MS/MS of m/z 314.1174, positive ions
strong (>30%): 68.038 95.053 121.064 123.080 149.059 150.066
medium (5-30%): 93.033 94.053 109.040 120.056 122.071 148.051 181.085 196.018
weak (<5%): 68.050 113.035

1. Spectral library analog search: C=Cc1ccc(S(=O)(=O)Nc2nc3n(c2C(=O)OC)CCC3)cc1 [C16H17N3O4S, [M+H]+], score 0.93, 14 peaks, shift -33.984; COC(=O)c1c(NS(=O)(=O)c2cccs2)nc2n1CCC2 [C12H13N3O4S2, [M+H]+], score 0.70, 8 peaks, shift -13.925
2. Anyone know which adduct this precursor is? [M+H]+
3. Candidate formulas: C13H19N3O4S (+1.6 ppm), C10H20FN3O5S (-2.1 ppm), C14H20FN3S2 (+5.9 ppm), C11H16FN7OS (-6.3 ppm), C17H11N7 (+8.1 ppm); 47 CHNOPSFCl formulas within 10 ppm
4. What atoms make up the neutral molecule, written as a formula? C13H19N3O4S
5. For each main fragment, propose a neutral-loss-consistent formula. 150.066 C7H8N3O+, 122.071 C6H8N3+, 120.056 C6H6N3+, 109.040 C5H5N2O+, 94.053 C5H6N2+
6. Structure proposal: C=CCCCS(=O)(=O)Nc1nc2n(c1C(=O)OC)CCC2
7. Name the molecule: methyl 2-(pent-4-ene-1-sulfonamido)-5H,6H,7H-pyrrolo[1,2-a]imidazole-3-carboxylate
8. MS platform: Bruker timsTOF Pro 2
9. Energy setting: 60 eV
10. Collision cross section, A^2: 173.7
